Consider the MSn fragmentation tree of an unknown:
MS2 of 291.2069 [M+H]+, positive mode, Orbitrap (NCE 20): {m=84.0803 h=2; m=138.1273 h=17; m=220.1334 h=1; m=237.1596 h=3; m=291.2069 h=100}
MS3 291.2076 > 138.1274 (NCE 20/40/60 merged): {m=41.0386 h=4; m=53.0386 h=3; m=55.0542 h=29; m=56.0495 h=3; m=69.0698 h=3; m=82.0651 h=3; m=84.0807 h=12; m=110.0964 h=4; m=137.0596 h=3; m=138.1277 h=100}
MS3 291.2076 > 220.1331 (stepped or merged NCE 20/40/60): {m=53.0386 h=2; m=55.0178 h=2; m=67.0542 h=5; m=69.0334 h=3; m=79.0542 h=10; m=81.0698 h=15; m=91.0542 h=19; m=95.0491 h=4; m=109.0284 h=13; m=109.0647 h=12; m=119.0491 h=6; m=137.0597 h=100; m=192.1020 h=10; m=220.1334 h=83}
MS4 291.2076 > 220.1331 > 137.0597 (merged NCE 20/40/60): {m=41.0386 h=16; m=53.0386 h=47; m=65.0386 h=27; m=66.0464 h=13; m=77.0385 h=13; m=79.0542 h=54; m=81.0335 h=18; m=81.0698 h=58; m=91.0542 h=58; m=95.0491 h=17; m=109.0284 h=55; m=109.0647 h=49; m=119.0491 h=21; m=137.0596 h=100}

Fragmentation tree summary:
C17H27N2O2+ -(C8H11NO2)-> C9H16N+
C17H27N2O2+ -(C4H9N)-> C13H18NO2+ -(C5H9N)-> C8H9O2+
Q: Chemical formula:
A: C17H26N2O2
Q: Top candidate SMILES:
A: CC(C)c1ccoc1C(=O)NC1CCN(CC2CC2)CC1
